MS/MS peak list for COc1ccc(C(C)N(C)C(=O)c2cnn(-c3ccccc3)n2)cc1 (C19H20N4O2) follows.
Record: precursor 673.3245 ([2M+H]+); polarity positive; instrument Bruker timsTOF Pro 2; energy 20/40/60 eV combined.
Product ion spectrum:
  103.055 : 4 [C8H7+]
  135.082 : 100 [C9H11O+]
  172.050 : 9 [C9H6N3O+]
  203.091 : 10 [C10H11N4O+]
